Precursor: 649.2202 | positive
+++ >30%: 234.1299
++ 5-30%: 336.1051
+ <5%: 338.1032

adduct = [2M+Na]+
formula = C15H20FNO3S
smiles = CC(CS(C)(=O)=O)N(C(=O)Cc1cccc(F)c1)C1CC1
instrument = Bruker timsTOF Pro 2
collision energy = 60 eV
ccs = 234.0
